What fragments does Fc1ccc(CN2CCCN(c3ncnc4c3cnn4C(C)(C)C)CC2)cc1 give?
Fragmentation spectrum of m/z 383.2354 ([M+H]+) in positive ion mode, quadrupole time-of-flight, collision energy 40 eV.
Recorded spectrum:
109.0452|62%
148.0624|6%
164.0908|4%
166.1035|7%
176.0939|100%
202.1092|4%
204.1247|3%
327.1735|8%
Ion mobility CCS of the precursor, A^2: 191.2
